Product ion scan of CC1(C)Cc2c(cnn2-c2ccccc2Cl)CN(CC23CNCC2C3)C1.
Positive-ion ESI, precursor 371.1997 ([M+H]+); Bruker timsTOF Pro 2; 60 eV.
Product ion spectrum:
m/z 67.055=7; 68.050=11; 77.039=14; 79.054=11; 80.050=21; 81.057=22; 94.065=42; 96.081=38; 129.058=6; 143.073=56; 155.061=12; 156.068=17; 169.077=17; 170.084=100; 205.054=10; 233.085=7
Ion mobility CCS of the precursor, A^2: 189.6
